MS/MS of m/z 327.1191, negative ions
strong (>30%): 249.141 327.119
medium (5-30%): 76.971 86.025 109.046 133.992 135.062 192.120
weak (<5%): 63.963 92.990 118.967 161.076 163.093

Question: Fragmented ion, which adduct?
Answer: [M-H]-
Question: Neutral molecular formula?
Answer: C15H21FN2O3S
Question: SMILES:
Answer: CNS(=O)(=O)CC(=O)N1CCC(Cc2ccc(F)cc2)CC1
Question: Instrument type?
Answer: Bruker timsTOF Pro 2
Question: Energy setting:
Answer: stepped 20/40/60 eV
Question: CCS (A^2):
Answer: 177.6
